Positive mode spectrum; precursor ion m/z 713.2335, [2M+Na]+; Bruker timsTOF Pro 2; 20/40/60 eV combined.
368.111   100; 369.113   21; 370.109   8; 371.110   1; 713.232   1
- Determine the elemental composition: C16H21F2NO3S
